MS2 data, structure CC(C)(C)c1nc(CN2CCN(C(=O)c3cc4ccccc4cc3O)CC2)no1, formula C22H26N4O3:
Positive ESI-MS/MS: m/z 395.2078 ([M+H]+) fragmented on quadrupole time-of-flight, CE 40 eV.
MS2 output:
Product m/z|rel. int. [%]
171.045|100
99.092|48
115.055|8
269.129|4
225.172|3
70.065|2
143.050|2
Collision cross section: 201.9
